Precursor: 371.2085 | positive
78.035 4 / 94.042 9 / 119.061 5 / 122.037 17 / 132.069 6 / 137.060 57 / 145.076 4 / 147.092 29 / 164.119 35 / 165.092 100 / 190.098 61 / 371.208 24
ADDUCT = [M+H]+
CANDIDATE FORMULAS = C20H26N4O3 (+2.0 ppm), C19H30O7 (+5.6 ppm), C15H24F2N8O (-7.8 ppm), C8H23F5N10O (+9.7 ppm); 57 CHNOPSFCl formulas within 10 ppm
FORMULA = C20H26N4O3
SMILES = O=C(NCc1ccc(OC)c(OCC)c1)NC1CCN(c2ccccn2)C1
INSTRUMENT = Bruker timsTOF Pro 2
COLLISION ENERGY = 20/40/60 eV combined
CCS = 181.2
